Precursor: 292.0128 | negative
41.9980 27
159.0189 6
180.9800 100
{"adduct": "[M-H]-", "formula": "C12H8ClN3O4", "precursor_ion": "C12H7ClN3O4-", "fragments": "41.9980 CNO-", "diagnostic_ions": "41.9980 = cyanate", "smiles": "c1cc2c(c(Cl)n1)C(=O)N(C1CCC(=O)NC1=O)C2=O", "instrument": "Orbitrap ID-X", "collision_energy": "NCE 60"}
